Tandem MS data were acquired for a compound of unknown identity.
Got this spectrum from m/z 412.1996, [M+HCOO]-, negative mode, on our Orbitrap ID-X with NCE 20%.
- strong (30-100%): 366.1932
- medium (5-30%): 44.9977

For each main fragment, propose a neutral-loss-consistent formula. 366.1932 C20H24N5O2-
Composition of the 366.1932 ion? C20H24N5O2-
What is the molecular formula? C20H25N5O2
What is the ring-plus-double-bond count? 11
Enter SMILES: CCn1cnnc1C1CCN(C(=O)Cc2c[nH]c3ccc(OC)cc23)CC1
